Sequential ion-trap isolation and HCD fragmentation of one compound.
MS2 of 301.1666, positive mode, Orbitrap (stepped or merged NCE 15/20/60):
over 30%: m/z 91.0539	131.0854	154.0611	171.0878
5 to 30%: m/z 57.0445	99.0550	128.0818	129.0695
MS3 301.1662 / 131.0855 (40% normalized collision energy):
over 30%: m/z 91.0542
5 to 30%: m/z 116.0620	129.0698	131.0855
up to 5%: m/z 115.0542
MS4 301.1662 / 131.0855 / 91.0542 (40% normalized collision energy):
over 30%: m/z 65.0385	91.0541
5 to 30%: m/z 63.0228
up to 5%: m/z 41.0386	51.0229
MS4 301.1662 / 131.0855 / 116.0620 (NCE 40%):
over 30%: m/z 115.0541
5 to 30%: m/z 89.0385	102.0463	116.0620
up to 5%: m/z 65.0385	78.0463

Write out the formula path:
C16H21N4O2+, minus C6H10N4O2 gives C10H11+, minus C3H4 gives C7H7+
C16H21N4O2+, minus C6H10N4O2 gives C10H11+, minus CH3 gives C9H8+
1. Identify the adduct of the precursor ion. [M+H]+
2. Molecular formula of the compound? C16H20N4O2
3. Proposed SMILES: Cc1noc(CCNC(=O)NC2CCCc3ccccc32)n1
